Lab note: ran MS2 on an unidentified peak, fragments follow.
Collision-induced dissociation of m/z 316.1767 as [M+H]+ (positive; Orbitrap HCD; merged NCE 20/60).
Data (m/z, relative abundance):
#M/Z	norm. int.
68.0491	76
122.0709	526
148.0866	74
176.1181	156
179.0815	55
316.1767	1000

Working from [M+H]+: M = 316.1767 - 1.0073 = 315.1694 Da.
With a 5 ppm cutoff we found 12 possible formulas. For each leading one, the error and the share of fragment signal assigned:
C16H21N5O2 -0.3 ppm, 100%
C11H22ClN9 +2.4 ppm, 94%
C13H22FN5O3 -3.9 ppm, 100%
Tie-break: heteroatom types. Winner C16H21N5O2 (-0.3 ppm, RDBE 9); runner-up C13H22FN5O3 needs more element kinds.
Fragment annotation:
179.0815 C9H11N2O2+, loss of C7H11N3
176.1181 C10H14N3+, loss of C6H8N2O2
148.0866 C8H10N3+, loss of C8H12N2O2
122.0709 C6H8N3+, loss of C10H14N2O2
68.0491 C4H6N+, loss of C12H16N4O2
Possible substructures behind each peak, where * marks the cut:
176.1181 *C1CCN(c2cc(C)ncn2)CC1
Verdict: 3-cyclopropyl-1-[1-(6-methylpyrimidin-4-yl)piperidin-4-yl]imidazolidine-2,4-dione, formula C16H21N5O2, SMILES Cc1cc(N2CCC(N3CC(=O)N(C4CC4)C3=O)CC2)ncn1.
